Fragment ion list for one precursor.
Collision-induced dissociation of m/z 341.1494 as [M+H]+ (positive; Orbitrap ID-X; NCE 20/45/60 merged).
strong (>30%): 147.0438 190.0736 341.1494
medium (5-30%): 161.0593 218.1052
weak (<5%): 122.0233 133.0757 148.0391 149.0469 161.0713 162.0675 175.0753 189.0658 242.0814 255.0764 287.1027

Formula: C19H20N2O4
Smiles: CCOc1ccc(-c2n[nH]c(C)c2Oc2cccc(OC)c2)c(O)c1
